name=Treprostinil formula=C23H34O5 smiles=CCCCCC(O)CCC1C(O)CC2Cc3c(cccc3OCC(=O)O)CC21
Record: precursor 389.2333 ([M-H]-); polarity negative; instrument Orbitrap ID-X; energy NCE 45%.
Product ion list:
strong (>30%): 331.2264
medium (5-30%): 313.2161
weak (<5%): 213.1277 231.1382
